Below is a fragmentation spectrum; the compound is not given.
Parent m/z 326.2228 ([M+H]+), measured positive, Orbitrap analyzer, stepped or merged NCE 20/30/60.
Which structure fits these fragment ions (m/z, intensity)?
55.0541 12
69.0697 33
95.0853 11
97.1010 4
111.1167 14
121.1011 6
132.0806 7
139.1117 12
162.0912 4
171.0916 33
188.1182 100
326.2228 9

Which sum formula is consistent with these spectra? C20H27N3O
Give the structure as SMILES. CC1CCCCC1CC(=O)N1CCC(C#N)(c2ccccn2)CC1
